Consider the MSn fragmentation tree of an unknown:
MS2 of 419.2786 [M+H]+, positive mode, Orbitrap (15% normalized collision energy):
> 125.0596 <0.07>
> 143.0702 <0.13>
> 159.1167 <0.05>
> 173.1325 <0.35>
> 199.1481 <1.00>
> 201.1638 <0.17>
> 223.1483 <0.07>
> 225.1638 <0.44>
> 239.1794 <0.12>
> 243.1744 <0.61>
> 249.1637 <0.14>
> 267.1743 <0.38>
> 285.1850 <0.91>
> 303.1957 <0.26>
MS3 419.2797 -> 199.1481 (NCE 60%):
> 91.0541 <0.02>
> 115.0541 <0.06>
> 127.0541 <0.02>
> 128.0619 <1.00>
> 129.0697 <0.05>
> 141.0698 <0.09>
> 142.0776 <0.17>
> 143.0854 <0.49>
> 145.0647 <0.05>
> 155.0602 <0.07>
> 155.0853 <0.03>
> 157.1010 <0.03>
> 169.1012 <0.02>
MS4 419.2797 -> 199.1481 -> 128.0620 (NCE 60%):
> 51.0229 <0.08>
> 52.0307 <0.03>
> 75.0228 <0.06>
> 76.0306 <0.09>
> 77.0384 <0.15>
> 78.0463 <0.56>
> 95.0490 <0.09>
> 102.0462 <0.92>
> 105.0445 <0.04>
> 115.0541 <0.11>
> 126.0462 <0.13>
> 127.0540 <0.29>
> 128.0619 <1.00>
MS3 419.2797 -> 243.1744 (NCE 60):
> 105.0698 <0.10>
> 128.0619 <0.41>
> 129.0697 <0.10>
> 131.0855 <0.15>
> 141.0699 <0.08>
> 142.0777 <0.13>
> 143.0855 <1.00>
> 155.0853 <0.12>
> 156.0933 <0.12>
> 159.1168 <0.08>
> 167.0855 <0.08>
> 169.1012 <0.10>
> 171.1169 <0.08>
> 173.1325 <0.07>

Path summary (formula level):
C25H39O5+ -(C10H20O5)-> C15H19+ -(C5H11)-> C10H8+
C25H39O5+ -(C8H16O4)-> C17H23O+
Q: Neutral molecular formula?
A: C25H38O5
Q: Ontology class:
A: Organoheterocyclic compounds / Lactones
Q: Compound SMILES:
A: CCC(C)(C)C(=O)OC1CC(C)C=C2C=CC(C)C(CCC3CC(O)CC(=O)O3)C21
Q: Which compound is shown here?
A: simvastatin
